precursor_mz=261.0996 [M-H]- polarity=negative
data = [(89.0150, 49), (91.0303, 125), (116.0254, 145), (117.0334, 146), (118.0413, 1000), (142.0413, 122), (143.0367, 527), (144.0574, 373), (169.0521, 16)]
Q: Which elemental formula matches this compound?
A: C12H14N4O3
Q: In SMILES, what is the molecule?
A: CC(C)(NC(=O)c1ccnc2[nH]cnc12)C(=O)OC
Q: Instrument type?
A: Bruker timsTOF Pro 2
Q: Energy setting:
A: 60 eV
Q: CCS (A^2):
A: 160.8
